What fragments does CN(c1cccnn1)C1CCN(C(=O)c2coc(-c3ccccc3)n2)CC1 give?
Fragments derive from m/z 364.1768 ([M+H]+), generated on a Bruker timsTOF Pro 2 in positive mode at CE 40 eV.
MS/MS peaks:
110.0712 82
116.0498 150
144.0447 101
172.0399 999
190.0502 50
201.0664 48
255.1131 22
